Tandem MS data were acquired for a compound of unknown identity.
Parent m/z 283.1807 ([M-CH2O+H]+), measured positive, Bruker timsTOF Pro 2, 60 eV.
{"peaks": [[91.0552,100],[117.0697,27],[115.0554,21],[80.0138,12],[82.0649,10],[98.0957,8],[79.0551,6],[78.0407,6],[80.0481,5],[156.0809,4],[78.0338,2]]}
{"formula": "C19H24N2O2", "smiles": "COc1ccccc1CC1CCCN(C(=O)C2(C#N)CCC2)C1"}
